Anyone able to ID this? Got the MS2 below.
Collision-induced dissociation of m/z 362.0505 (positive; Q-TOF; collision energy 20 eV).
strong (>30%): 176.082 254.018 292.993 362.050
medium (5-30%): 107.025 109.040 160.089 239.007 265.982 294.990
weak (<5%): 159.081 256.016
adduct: [M+H]+
precursor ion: C16H17BrN3O2+
formula: C16H16BrN3O2
smiles: COc1ccc(Br)cc1C1CCCN1C(=O)c1cncnc1
